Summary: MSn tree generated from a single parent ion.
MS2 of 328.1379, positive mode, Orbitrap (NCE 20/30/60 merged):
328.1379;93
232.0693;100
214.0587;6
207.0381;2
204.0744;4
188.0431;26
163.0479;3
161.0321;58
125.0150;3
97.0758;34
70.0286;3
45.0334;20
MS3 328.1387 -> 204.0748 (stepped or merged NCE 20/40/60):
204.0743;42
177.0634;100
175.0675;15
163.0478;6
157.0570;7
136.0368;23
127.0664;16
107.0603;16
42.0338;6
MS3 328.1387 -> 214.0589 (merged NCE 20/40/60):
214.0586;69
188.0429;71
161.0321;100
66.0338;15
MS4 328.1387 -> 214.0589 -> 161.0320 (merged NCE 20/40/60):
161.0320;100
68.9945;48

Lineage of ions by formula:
C14H17F3N5O+ -(C6H8N2O)-> C8H9F3N3+
C14H17F3N5O+ -(C5H10N2O)-> C9H7F3N3+ -(C3H3N)-> C6H4F3N2+
Ionized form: [M+H]+
Top-ranked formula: C14H16F3N5O
What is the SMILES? n1c(C(=O)NCCn2nc(C)cc2C)cc(C(F)(F)F)nc1C
